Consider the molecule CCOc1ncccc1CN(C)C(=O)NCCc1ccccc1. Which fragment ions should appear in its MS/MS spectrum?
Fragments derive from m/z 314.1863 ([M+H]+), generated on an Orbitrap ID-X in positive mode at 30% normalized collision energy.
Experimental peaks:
105.0695 3 C8H9+
108.0439 79 C6H6NO+
110.0596 9 C6H8NO+
136.0752 100 C8H10NO+
139.0862 22 C7H11N2O+
